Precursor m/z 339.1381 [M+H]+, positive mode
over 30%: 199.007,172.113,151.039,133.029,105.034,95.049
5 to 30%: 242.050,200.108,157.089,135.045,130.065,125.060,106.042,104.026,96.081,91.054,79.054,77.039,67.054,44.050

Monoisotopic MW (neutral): 338.1300. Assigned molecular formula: C16H22N2O4S. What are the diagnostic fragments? 105.034 = benzoyl, 77.039 = phenyl. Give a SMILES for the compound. C=C1CCN(C(=O)c2ccc(OC)c(S(=O)(=O)N(C)C)c2)CC1. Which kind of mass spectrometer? Orbitrap ID-X. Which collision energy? NCE 60.
